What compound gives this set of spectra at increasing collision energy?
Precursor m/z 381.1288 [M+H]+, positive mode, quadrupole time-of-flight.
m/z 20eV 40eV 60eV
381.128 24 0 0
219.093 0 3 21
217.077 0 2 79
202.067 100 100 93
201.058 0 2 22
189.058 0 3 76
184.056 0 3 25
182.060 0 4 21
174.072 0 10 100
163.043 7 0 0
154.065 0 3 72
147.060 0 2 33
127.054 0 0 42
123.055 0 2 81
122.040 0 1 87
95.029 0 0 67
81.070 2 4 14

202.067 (C12H9FNO+) is most intense at low collision energy but is overtaken by 174.072 (C11H9FN+) at high collision energy.
FORMULA: C18H21FN2O4S
SMILES: O=S(=O)(CCC1CCCO1)NCc1ccc(Oc2cccc(F)c2)nc1
